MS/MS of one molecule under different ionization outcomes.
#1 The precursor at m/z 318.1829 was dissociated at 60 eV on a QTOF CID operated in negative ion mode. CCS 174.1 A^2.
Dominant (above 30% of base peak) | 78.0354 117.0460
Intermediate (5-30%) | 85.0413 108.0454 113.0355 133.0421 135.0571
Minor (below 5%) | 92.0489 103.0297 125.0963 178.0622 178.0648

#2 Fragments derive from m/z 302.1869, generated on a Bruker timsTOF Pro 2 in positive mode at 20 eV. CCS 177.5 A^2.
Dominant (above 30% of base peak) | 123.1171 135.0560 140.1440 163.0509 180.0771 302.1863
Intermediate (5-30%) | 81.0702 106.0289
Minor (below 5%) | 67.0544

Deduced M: 319.1902 from 318.1829 as [M-H]-; 319.1902 from 302.1869 as [M+H-H2O]+.
Write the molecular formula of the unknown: C17H25N3O3. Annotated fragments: from the [M+H-H2O]+ precursor, 180.0771 C8H10N3O2+, 163.0509 C8H7N2O2+, 140.1440 C9H18N+, 135.0560 C7H7N2O+, 123.1171 C9H15+. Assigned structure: CC(O)(CNC(=O)CNC(=O)c1cccnc1)C1CCCCC1. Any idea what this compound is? N-(2-cyclohexyl-2-hydroxypropyl)-2-[(pyridin-3-yl)formamido]acetamide.
